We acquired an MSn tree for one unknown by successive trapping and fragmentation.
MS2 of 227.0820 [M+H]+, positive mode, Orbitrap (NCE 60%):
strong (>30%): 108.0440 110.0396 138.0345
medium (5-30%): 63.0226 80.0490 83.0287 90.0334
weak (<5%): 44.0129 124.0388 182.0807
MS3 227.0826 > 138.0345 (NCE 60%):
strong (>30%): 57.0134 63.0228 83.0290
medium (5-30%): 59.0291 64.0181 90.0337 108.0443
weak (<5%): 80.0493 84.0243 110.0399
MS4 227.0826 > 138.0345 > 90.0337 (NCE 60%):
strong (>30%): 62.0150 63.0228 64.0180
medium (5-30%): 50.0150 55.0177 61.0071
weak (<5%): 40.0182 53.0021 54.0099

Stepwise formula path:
C10H12FN2O3+ -(C3H7NO2)-> C7H5FNO+ -(CHFO)-> C6H4N+
Formula	C10H11FN2O3
Smiles	CCNC(=O)Nc1cccc(F)c1C(=O)O
